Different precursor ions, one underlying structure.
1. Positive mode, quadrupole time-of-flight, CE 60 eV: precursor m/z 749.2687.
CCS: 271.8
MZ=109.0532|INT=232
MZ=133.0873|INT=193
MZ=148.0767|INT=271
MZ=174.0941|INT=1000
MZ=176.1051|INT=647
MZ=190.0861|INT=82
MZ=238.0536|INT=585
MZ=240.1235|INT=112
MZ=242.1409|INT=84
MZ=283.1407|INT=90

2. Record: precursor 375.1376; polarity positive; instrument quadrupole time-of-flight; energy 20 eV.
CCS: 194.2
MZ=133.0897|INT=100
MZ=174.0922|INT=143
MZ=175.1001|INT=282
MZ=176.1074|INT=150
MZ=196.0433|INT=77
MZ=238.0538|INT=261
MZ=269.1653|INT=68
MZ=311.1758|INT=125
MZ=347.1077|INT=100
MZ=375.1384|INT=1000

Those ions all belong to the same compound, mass 374.1307 from 749.2687 as [2M+H]+; 374.1303 from 375.1376 as [M+H]+.
formula: C19H22N2O4S
fragments: from the [M+H]+ precursor, 347.1077 C17H19N2O4S+, 238.0538 C11H12NO3S+, 176.1074 C11H14NO+, 175.1001 C11H13NO+, 174.0922 C11H12NO+
smiles: N1(C(C)=O)c2ccc(S(=O)(=O)Nc3cccc(OCC)c3)cc2CC1C
